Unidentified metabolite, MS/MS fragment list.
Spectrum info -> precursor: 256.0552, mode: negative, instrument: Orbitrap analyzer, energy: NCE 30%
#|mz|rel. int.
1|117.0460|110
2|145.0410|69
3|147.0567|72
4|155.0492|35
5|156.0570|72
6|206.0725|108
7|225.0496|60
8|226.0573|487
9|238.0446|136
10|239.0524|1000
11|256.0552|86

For [M-H]- the neutral molecule weighs 256.0552 + 1.0073 = 257.0625.
My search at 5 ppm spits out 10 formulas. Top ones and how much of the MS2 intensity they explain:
C7H10F3N3O4 +0.5 ppm, 78%
C13H11N3OS +0.8 ppm, 100%
C12H13ClFNO2 +2.3 ppm, 78%
C13H11N3OS (+0.8 ppm, RDBE 10) gives the best fit to the product ions.
Fragment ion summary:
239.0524 C13H9N3S-, loss of HO
238.0446 C13H8N3S-, loss of water (H2O)
225.0496 C13H9N2S-, loss of HNO
156.0570 C9H6N3-, loss of C4H4OS
117.0460 C7H5N2-, loss of C6H5NOS
Verdict: ON=C(Cc1nc2ccccc2[nH]1)c1cccs1 (formula C13H11N3OS).
